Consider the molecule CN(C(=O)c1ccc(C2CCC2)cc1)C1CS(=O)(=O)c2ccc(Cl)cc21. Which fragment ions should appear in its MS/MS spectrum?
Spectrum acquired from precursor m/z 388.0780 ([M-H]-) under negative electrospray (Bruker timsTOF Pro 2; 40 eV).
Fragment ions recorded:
[m/z 296.0860 intensité 30 / m/z 278.0745 intensité 999 / m/z 192.0205 intensité 124 / m/z 131.0861 intensité 94]
